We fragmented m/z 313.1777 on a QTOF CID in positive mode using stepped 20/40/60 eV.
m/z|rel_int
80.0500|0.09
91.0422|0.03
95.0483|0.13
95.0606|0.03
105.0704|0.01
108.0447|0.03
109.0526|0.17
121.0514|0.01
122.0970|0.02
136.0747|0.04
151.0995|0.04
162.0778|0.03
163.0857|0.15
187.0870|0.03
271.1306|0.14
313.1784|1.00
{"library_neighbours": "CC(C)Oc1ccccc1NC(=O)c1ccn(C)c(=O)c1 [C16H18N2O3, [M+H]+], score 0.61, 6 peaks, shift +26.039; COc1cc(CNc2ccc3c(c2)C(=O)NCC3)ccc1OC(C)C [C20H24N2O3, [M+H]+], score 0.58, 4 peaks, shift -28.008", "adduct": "[M+H]+", "formula": "C16H20N6O", "neutral_losses": "C3H6 (propene) to 271.1306", "smiles": "CCCOc1cc(CNc2c(C)c(C)nc3ncnn23)ccn1"}
